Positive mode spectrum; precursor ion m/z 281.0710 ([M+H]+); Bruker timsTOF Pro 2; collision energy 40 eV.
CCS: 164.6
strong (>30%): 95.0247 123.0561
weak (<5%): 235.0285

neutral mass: 280.0630
formula: C11H12N4O3S
precursor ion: C11H13N4O3S+
smiles: c1(CC(=O)O)csc(NC(=O)c2cnn(CC)c2)n1
name: 2-[2-(1-ethyl-1H-pyrazole-4-amido)-1,3-thiazol-4-yl]acetic acid
